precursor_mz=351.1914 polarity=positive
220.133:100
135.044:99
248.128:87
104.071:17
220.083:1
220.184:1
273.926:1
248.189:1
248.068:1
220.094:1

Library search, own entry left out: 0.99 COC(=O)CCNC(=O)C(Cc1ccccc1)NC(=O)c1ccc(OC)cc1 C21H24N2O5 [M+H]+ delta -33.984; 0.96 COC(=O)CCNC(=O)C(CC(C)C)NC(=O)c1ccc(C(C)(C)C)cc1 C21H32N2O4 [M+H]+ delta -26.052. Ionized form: [M+H]+. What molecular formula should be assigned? C18H26N2O5. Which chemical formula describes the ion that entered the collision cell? C18H27N2O5+. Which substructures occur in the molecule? ester, amide, methoxy, benzene ring. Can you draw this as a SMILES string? COC(=O)CCNC(=O)C(CC(C)C)NC(=O)c1ccc(OC)cc1. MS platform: Orbitrap ID-X. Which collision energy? NCE 20.
